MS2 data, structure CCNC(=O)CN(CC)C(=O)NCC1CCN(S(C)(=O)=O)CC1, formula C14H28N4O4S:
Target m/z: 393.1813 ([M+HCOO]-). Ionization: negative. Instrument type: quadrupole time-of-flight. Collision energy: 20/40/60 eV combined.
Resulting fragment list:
- large (over 30%): 129.1037 [C6H13N2O-]; 347.1765 [C14H27N4O4S-]
- medium (5 to 30%): 101.0721 [C4H9N2O-]
- small (up to 5%): 127.0871 [C6H11N2O-]
Collision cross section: 190.7
